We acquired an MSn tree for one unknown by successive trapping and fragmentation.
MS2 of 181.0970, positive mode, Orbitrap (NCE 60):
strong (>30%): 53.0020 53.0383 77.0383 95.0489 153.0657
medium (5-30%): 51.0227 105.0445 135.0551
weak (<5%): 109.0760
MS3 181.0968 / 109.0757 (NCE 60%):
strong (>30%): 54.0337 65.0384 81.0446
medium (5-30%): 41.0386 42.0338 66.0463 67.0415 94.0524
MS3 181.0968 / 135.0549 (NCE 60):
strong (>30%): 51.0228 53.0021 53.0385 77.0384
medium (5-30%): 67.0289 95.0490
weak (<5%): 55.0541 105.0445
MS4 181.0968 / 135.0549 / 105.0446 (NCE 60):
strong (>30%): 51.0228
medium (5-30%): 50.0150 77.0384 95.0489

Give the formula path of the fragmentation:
C9H13N2O2+, minus C3H4O2 gives C6H9N2+
C9H13N2O2+, minus C2H6O gives C7H7N2O+, minus CH2O gives C6H5N2+
1. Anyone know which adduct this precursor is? [M+H]+
2. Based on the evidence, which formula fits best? C9H12N2O2
3. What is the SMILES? CCn1nc(C2CC2)cc1C(=O)O
